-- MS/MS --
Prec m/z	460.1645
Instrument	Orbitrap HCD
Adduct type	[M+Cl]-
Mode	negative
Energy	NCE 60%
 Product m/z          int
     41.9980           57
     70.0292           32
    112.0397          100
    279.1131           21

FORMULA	C23H27N3O5
PRECURSOR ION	C23H27ClN3O5-
FRAGMENTS	279.1131 C17H15N2O2-, 112.0397 C5H6NO2-, 70.0292 C3H4NO-, 41.9980 CNO-
SMILES	CC(C)(C)OC(=O)NCCCC#Cc1cccc2c1CN(C1CCC(=O)NC1=O)C2=O
